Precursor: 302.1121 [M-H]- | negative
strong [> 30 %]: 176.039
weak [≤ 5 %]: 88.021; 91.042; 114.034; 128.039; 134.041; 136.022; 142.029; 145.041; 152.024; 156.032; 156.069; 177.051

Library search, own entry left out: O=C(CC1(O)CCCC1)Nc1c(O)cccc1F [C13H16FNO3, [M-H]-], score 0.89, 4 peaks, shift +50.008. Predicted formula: C13H16F3N3O2. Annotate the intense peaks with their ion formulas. 145.041 C8H5N2O-. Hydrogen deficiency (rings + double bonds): 6. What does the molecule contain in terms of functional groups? amide, urea, benzene ring, trifluoromethyl. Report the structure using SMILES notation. CCCN(CC(F)(F)F)C(=O)c1cccc(NC(N)=O)c1. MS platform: Bruker timsTOF Pro 2. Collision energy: 60 eV. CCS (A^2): 174.9.
